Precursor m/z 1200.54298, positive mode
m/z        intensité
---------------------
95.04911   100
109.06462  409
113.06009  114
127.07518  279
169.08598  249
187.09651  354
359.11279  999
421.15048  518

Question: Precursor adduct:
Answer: [M+NH4]+
Question: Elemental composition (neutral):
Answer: C57H82O26
Question: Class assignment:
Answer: Organic oxygen compounds > Organooxygen compounds > Carbohydrates and carbohydrate conjugates
Question: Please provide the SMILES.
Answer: COC(C(=O)C(O)C(C)O)C1Cc2cc3cc(OC4CC(OC5CC(O)C(OC)C(C)O5)C(OC(C)=O)C(C)O4)c(C)c(O)c3c(O)c2C(=O)C1OC1CC(OC2CC(OC3CC(C)(O)C(OC(C)=O)C(C)O3)C(O)C(C)O2)C(O)C(C)O1
Question: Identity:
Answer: chromomycin a3
Question: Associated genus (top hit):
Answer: Streptomyces
Question: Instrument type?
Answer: Orbitrap ID-X
Question: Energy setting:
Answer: 15% (normalized)
